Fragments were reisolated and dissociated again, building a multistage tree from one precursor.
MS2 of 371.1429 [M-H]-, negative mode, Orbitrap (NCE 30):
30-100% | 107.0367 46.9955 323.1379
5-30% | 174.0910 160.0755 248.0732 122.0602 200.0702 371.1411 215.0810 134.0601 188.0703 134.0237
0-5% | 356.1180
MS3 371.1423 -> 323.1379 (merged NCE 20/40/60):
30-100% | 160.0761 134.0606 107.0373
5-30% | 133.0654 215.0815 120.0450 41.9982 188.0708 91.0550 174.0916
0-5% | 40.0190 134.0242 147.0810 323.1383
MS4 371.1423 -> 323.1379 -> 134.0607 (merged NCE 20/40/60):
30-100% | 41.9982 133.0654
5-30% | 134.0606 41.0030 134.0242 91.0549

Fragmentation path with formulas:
C20H23N2O3S- -(CH4S)-> C19H19N2O3- -(C11H11NO2)-> C8H8NO-
- Give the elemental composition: C20H24N2O3S
- Candidate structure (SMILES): COc1ccc(NC(=O)C(CCSC)NC(=O)c2ccc(C)cc2)cc1
